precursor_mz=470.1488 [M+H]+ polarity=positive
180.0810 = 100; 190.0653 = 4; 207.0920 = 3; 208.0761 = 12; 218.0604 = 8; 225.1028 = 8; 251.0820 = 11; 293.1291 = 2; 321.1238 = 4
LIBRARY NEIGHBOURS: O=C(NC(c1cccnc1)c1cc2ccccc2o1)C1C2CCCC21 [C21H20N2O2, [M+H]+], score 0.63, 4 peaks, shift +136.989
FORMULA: C22H20F5N3O3
RDBE: 12
CLASS: Benzazepines / Dibenzazepines
SMILES: CC(C)(C(=O)NCC(F)(F)C(F)(F)F)C(=O)NC1C(=O)Nc2ccccc2-c2ccccc21
INSTRUMENT: Orbitrap ID-X
COLLISION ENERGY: 30% (normalized)
